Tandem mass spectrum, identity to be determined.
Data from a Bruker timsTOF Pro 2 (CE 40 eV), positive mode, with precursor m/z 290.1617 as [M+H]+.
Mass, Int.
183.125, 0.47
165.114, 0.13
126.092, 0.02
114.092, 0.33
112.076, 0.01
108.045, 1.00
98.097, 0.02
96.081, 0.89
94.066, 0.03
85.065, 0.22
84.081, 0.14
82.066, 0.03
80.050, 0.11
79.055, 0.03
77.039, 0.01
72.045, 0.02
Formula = C14H19N5O2
Groups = amide; alcohol; piperidine
Smiles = Cc1cc[nH]c1C(=O)N1CCCC(O)(Cn2ccnn2)C1
Name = 1-(3-methyl-1H-pyrrole-2-carbonyl)-3-[(1H-1,2,3-triazol-1-yl)methyl]piperidin-3-ol
